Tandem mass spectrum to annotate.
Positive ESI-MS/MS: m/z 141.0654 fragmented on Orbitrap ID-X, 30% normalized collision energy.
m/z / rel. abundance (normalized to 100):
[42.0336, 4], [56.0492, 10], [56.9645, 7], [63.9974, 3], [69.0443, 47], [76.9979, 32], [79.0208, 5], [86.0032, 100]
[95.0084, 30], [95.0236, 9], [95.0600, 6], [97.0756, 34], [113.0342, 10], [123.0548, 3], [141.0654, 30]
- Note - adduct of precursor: [M+H]+
- Formula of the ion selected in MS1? C6H9N2O2+
- Write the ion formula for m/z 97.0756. C5H9N2+
- Precursor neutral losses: H2O (water) to 123.0548, C2H4 (ethylene) to 113.0342, CO2 (carbon dioxide) to 97.0756, CH2O2 (formic acid (or H2O + CO)) to 95.0600
- Formula: C6H8N2O2
- Substructure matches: carboxylic acid; pyrazole
- Structure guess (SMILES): CCc1[nH]ncc1C(=O)O
